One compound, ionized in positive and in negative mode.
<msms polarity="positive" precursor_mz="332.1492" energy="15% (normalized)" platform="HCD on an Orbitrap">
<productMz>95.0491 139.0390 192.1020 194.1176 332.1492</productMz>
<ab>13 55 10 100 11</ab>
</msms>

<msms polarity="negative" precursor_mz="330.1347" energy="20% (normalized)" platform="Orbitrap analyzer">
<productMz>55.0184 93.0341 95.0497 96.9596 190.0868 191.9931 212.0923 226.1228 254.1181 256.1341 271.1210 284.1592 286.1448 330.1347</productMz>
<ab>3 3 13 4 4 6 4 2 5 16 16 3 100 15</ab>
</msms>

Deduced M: 331.1419 from 332.1492 as [M+H]+, 331.1420 from 330.1347 as [M-H]-.
formula	C18H21NO5
fragments	from the [M+H]+ precursor, 194.1176 C11H16NO2+; 192.1020 C11H14NO2+; 139.0390 C7H7O3+; 95.0491 C6H7O+
smiles	C1Cc2cc(OC)c(OC)cc2CN1C(C)c1ccc(C(=O)O)o1
name	5-[1-(6,7-dimethoxy-1,2,3,4-tetrahydroisoquinolin-2-yl)ethyl]furan-2-carboxylic acid
